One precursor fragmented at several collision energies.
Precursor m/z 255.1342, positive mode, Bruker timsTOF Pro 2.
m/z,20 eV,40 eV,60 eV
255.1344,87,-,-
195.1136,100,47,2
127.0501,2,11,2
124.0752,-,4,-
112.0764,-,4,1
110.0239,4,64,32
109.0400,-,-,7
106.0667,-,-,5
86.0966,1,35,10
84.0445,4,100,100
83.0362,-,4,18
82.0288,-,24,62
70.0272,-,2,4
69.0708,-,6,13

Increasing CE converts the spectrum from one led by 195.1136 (C10H15N2O2+) to one led by 84.0445 (C4H6NO+).
Which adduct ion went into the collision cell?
[M+H]+
Note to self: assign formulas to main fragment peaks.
195.1136 C10H15N2O2+; 127.0501 C5H7N2O2+; 110.0239 C5H4NO2+; 86.0966 C5H12N+; 84.0445 C4H6NO+; 83.0362 C4H5NO+; 82.0288 C4H4NO+; 69.0708 C5H9+
Molecular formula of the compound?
C12H18N2O4
Top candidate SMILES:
O=C(OC)C(NC(=O)c1ocnc1C)C(C)(C)C
Chemical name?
methyl (2S)-3,3-dimethyl-2-[(4-methyl-1,3-oxazol-5-yl)formamido]butanoate
